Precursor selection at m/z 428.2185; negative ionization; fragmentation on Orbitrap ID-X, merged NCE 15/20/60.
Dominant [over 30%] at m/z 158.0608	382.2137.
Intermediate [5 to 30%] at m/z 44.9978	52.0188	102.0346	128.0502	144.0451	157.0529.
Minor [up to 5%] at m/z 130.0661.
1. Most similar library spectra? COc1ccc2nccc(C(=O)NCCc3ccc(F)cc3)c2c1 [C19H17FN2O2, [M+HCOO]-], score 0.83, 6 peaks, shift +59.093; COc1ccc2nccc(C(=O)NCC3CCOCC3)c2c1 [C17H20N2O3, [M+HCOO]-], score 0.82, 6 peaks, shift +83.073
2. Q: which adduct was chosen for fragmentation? [M+HCOO]-
3. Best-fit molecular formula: C22H29N3O3
4. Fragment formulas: 382.2137 C22H28N3O3-, 158.0608 C10H8NO-, 144.0451 C9H6NO-
5. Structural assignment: O=C(Cn1ccc(=O)c2ccccc21)NCC1(N2CCOCC2)CCCCC1
